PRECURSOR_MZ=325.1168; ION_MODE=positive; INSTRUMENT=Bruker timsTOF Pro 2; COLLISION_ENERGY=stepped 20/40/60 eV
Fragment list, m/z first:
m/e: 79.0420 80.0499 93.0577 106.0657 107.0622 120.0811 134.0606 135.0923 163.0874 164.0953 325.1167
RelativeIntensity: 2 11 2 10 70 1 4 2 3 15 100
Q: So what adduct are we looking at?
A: [M+H]+
Q: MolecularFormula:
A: C16H15F3N2O2
Q: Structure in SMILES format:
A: CC(Oc1ccccc1C(F)(F)F)C(=O)NCc1ccncc1
